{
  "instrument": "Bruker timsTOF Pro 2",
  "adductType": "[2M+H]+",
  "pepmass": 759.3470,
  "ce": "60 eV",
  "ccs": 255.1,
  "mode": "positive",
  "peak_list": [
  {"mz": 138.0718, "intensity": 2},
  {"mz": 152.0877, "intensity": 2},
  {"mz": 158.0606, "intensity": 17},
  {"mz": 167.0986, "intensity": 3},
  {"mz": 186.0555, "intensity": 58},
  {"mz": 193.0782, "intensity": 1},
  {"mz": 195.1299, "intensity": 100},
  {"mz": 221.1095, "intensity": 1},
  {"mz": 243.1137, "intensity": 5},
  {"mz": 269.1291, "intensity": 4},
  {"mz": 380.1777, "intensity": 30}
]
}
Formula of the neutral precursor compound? C22H22FN3O2. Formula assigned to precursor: C44H45F2N6O4+. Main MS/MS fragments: 186.0555 C11H8NO2+, 158.0606 C10H8NO+. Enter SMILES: O=C(Cc1cc2ccccc2c(=O)[nH]1)N1CCCN(c2ccccc2F)CC1.
